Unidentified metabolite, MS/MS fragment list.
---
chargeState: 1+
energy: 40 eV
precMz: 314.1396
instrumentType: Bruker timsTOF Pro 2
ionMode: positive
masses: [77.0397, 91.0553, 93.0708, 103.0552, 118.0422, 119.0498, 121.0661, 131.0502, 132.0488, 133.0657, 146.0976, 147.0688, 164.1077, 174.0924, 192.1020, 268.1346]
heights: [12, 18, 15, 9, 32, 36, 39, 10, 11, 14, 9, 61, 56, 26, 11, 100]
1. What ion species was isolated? [M+H]+
2. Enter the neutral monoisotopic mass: 313.1314
3. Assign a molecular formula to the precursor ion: C18H20NO4+
4. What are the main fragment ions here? 268.1346 C17H18NO2+, 174.0924 C11H12NO+, 164.1077 C10H14NO+, 147.0688 C9H9NO+, 121.0661 C8H9O+, 119.0498 C8H7O+, 118.0422 C8H6O+, 91.0553 C7H7+
5. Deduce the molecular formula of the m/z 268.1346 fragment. C17H18NO2+
6. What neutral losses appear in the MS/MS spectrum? CH2O2 (formic acid (or H2O + CO)) to 268.1346
7. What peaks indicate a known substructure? 91.0553 = benzyl/tropylium, 77.0397 = phenyl
8. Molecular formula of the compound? C18H19NO4
9. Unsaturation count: 10
10. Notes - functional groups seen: carboxylic acid, tertiary amine, benzene ring
11. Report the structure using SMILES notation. C1CN(CCOc2ccccc2)C(C(=O)O)c2ccccc2O1
